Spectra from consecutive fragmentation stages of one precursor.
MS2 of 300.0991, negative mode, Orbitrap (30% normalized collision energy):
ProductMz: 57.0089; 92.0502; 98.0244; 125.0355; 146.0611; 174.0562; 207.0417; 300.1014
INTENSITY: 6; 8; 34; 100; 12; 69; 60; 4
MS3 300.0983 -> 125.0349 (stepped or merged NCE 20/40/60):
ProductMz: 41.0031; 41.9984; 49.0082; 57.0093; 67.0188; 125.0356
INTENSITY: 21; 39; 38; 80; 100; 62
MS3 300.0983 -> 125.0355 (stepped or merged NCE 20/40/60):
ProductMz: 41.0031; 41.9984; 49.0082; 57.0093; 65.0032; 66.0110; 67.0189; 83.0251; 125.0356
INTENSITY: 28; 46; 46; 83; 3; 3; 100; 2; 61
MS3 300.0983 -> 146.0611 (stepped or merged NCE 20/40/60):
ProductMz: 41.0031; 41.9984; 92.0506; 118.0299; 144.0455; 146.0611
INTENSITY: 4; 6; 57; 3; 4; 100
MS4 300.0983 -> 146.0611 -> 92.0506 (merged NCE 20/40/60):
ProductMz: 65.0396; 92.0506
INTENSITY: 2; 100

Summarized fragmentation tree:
C15H14N3O4- -(C10H9NO2)-> C5H5N2O2-
C15H14N3O4- -(C10H9NO2)-> C5H5N2O2-
C15H14N3O4- -(C6H6N2O3)-> C9H8NO- -(C3H2O)-> C6H6N-
adduct: [M-H]-
formula: C15H15N3O4
name: 4-[2-(2-furoyl)hydrazino]-4-oxo-N-phenylbutanamide
smiles: O=C(NNC(=O)CCC(=O)Nc1ccccc1)c1ccco1
